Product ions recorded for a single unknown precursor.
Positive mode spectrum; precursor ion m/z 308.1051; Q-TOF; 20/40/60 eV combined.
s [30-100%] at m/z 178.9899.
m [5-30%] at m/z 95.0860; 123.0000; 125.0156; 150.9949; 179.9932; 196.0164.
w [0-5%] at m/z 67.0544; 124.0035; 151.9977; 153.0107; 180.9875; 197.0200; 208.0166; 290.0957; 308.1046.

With [M+H]+ as the ion type, we get M = 308.1051 - 1.0073 = 307.0978.
Of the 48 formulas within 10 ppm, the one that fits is C16H18ClNO3 (+1.0 ppm, RDBE 8).
Top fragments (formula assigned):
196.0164 C9H7ClNO2+, loss of C7H12O
178.9899 C9H4ClO2+, loss of C7H15NO
150.9949 C8H4ClO+, loss of C8H15NO2
125.0156 C7H6Cl+, loss of C9H13NO3; chlorobenzyl
123.0000 C7H4Cl+, loss of C9H15NO3
95.0860 C7H11+, loss of C9H8ClNO3
Cleavage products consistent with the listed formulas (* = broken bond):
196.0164 *NC(=O)c1ccc(Cl)c2occc12
178.9899 *C(=O)c1ccc(Cl)c2occc12
150.9949 *c1ccc(Cl)c2occc12
95.0860 *CCC1(C*)CCC1
The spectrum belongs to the C16H18ClNO3 compound O=C(NCCC1(CO)CCC1)c1ccc(Cl)c2occc12.
